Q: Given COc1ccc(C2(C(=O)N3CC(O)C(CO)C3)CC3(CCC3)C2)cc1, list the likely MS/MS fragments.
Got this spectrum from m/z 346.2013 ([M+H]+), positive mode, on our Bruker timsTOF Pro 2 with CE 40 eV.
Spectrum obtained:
(250.1446;33)
(201.1277;35)
(187.1122;30)
(173.0965;26)
(159.0808;100)
(158.0727;15)
(146.0730;16)
(145.0646;19)
(144.0577;23)
(133.0654;81)
(121.0655;82)
(91.0548;14)
Collision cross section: 183.9
